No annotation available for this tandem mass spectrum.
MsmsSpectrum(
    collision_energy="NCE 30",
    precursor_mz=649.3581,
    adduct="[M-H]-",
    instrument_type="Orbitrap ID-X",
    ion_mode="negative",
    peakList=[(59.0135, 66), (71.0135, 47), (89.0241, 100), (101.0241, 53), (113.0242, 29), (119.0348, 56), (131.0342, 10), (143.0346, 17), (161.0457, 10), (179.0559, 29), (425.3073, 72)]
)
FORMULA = C35H54O11
GROUPS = carboxylic acid; alcohol; glycoside
SMILES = CC1(C)CCC2(C(=O)O)CCC3=C(CCC4C3(C)CCC3C4(C)CC(O)C(OC4OC(CO)C(O)C(O)C4O)C3(C)C(=O)O)C2C1
NAME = Fallaxsaponin A
